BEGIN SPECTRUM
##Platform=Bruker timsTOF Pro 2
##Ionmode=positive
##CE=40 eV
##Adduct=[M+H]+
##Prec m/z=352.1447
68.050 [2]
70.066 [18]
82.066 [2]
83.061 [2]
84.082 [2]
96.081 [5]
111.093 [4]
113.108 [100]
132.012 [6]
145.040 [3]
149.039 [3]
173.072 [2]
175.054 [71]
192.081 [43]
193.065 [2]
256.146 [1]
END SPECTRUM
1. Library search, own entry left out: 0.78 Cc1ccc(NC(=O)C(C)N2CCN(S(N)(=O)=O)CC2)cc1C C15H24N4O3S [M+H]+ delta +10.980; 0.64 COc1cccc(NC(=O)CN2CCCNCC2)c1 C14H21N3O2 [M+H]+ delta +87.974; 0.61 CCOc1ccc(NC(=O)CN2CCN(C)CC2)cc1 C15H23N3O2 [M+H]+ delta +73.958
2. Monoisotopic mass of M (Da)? 351.1365
3. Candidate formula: C15H21N5O3S
4. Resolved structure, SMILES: N#Cc1cccc(NC(=O)CCN2CCC(NS(N)(=O)=O)CC2)c1
